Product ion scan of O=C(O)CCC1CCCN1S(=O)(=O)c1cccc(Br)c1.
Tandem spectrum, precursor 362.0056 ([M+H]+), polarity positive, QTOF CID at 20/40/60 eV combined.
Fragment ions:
154.9494:999 343.9960:708 218.9114:221 182.9556:104 76.0311:62 109.0652:56 81.0705:51 124.0765:44
Collision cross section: 166.2
